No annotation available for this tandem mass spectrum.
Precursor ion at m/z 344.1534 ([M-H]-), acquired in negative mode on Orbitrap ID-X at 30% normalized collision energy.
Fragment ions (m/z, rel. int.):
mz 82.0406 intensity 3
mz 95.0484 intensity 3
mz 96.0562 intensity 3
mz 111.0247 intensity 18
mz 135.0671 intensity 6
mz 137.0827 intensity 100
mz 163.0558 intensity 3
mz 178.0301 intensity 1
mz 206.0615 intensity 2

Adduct [M-H]- -> M = 344.1534 + 1.0073 = 345.1607 Da
Of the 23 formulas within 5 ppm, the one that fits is C17H20FN5O2 (+1.7 ppm, RDBE 10).
Assigned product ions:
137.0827 C6H9N4-, loss of C11H10FNO2
135.0671 C6H7N4-, loss of C11H12FNO2
111.0247 C6H4FO-, loss of C11H15N5O
95.0484 C4H5N3-, loss of C13H14FN2O2
82.0406 C3H4N3-, loss of C14H15FN2O2
Cleavage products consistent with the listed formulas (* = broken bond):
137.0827 *N1CCn2nc(C)nc2C1
135.0671 *N1CCn2nc(C)nc2C1
111.0247 *Oc1cc(F)ccc1*
82.0406 *c1nc(C)nn1*
Conclusion: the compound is O1CCCC(NC(=O)N2CCn3nc(C)nc3C2)c2ccc(F)cc21, formula C17H20FN5O2.
